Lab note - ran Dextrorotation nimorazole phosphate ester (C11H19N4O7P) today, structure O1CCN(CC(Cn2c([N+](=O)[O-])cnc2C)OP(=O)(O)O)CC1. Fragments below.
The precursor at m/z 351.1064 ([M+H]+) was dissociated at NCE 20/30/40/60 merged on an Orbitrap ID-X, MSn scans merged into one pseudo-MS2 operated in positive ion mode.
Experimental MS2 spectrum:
224.0682	1.00 = C7H15NO5P+
100.0755	0.74 = C5H10NO+
126.0911	0.64 = C7H12NO+
98.0962	0.14 = C6H12N+
56.0494	0.12 = C3H6N+
70.0649	0.11 = C4H8N+
42.0338	0.09 = C2H4N+
351.1060	0.07 = C11H20N4O7P+
144.1018	0.06 = C7H14NO2+
96.0806	0.04 = C6H10N+
94.0650	0.04 = C6H8N+
72.0806	0.04 = C4H10N+
